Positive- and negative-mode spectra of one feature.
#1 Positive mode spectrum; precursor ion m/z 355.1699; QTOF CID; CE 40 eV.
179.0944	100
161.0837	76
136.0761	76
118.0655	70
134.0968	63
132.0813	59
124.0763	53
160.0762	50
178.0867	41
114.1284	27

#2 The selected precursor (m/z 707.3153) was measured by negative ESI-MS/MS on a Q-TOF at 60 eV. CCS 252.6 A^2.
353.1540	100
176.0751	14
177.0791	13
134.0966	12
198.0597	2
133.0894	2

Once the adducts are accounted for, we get 354.1626 from 355.1699 as [M+H]+; 354.1613 from 707.3153 as [2M-H]-.
{"formula": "C17H26N2O4S", "fragments": "from the [2M-H]- precursor, 353.1540 C17H25N2O4S-, 176.0751 C7H14NO2S-, 134.0966 C9H12N-", "smiles": "CCC1CCN(S(=O)(=O)N(C)c2cccc(CCC(=O)O)c2)CC1"}
